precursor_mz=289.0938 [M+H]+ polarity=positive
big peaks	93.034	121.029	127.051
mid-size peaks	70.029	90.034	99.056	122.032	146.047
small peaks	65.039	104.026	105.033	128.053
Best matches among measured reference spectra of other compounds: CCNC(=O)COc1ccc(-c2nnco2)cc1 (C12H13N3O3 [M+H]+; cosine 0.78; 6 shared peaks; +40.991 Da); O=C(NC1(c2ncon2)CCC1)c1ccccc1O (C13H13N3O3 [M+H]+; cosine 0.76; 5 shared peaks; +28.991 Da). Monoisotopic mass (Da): 288.0859. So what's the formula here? C13H12N4O4. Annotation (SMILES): O=C(COc1ccc(-c2nnco2)cc1)N1CCNC1=O. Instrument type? Bruker timsTOF Pro 2. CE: 60 eV. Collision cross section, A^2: 169.2.
